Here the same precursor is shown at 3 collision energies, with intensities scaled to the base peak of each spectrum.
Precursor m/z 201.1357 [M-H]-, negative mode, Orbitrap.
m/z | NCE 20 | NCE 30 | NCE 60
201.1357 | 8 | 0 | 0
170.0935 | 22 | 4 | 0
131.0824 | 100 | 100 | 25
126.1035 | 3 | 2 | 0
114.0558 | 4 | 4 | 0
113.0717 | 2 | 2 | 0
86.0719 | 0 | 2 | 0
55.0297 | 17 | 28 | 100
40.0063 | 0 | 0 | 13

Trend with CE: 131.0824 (C5H11N2O2-) dominant early, 55.0297 (C2H3N2-) dominant late.
Fragments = 170.0935 C7H12N3O2-; 131.0824 C5H11N2O2-; 55.0297 C2H3N2-
Formula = C8H18N4O2
Class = Amino acids, peptides, and analogues
Smiles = CN=C(NC)NCCCC(N)C(=O)O
Name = Symmetric dimethylarginine
